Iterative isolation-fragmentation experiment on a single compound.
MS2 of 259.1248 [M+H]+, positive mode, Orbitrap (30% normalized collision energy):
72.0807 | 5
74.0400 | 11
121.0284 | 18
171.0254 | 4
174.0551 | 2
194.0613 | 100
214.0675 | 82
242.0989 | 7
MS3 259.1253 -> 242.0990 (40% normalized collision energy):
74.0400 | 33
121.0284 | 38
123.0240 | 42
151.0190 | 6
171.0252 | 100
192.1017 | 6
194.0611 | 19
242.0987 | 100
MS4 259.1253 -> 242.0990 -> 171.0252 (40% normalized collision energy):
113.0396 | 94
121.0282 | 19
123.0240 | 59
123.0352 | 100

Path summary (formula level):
C12H17F2N2O2+ -(H3N)-> C12H14F2NO2+ -(C4H9N)-> C8H5F2O2+
1. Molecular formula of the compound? C12H16F2N2O2
2. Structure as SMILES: CCNCCNC(=O)c1ccccc1OC(F)F
